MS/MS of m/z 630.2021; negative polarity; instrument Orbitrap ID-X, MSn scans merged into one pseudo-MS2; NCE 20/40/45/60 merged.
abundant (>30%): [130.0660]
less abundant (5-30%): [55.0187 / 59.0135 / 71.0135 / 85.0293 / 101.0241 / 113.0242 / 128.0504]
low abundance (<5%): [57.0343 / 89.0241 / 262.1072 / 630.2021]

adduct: [M-H]-
formula: C27H37NO16
smiles: O=C(O)Cc1cn(C2OCC(OC3OC(CO)C(O)C(O)C3O)C(O)C2OC2OC(CO)C(O)C(O)C2O)c2ccccc12
